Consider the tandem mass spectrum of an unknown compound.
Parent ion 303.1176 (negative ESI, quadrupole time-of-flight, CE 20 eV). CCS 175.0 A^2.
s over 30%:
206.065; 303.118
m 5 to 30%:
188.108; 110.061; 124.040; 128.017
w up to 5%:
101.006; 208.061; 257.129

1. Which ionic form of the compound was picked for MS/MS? [M-H]-
2. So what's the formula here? C16H20N2O2S
3. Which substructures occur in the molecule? amide; thioether; benzene ring
4. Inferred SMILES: Cc1ccc(NC(=O)C2CSCN2C(=O)C2CC2)c(C)c1
